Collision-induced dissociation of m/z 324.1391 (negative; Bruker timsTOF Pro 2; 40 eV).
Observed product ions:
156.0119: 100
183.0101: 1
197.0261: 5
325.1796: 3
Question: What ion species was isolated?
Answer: [M-H]-
Question: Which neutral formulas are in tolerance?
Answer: C15H23N3O3S (+1.1 ppm), C13H28NO4PS (-4.0 ppm), C15H26ClF2NS (+6.5 ppm), C11H23N3O8 (-6.6 ppm), C17H21F2NO3 (-7.9 ppm); 36 CHNOPSFCl formulas within 10 ppm
Question: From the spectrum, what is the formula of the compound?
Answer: C15H23N3O3S
Question: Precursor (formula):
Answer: C15H22N3O3S-
Question: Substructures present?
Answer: ester; methoxy; tertiary amine; urea; piperidine; thiophene
Question: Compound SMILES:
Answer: COC(=O)c1csc(NC(=O)NCCN2CCC(C)CC2)c1
